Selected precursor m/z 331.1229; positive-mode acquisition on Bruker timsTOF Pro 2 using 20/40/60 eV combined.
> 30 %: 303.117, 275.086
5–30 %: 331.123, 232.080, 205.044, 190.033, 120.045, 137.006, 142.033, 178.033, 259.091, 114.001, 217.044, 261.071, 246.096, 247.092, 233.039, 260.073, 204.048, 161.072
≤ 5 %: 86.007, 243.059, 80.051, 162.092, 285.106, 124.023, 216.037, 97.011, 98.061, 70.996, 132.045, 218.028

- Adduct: [M+H]+
- Formula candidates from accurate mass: C8H20ClFN8OS (+0.9 ppm), C16H18N4O2S (+1.7 ppm), C9H23N4O5PS (+8.9 ppm), C13H20Cl2N6 (+9.0 ppm), C13H19F5N2S (-10.0 ppm); 68 CHNOPSFCl formulas within 10 ppm
- What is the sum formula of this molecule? C16H18N4O2S
- What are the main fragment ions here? 204.048 C11H10NOS+, 190.033 C10H8NOS+, 178.033 C9H8NOS+, 86.007 C3H4NS+
- Identify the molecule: 2-{4-[2-(4-propoxyphenyl)-1,3-thiazol-4-yl]-1H-1,2,3-triazol-1-yl}ethan-1-ol
- Structural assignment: CCCOc1ccc(-c2nc(-c3cn(CCO)nn3)cs2)cc1
